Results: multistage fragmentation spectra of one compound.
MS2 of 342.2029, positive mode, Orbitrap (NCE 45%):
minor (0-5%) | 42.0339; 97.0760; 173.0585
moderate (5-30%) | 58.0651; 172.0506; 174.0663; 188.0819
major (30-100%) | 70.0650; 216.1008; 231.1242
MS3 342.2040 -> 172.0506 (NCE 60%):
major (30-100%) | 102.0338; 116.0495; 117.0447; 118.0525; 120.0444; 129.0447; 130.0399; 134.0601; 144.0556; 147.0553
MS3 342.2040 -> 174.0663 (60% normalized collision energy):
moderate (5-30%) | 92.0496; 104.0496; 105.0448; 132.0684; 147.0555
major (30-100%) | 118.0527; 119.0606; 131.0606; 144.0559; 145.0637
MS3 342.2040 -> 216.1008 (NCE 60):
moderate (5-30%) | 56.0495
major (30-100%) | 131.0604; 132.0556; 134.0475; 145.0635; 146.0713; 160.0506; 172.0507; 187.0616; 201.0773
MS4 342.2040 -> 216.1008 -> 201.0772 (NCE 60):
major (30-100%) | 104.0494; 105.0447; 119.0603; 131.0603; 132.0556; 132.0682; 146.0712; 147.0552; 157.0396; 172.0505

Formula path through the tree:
C17H24N7O+ -(C8H18N4)-> C9H6N3O+
C17H24N7O+ -(C8H16N4)-> C9H8N3O+
C17H24N7O+ -(C6H12N3)-> C11H12N4O+ -(CH3)-> C10H9N4O+
Adduct	[M+H]+
Formula	C17H23N7O
Smiles	CC(C)c1n[nH]c(CN2CCN(c3cccc4[nH]c(=O)[nH]c34)CC2)n1
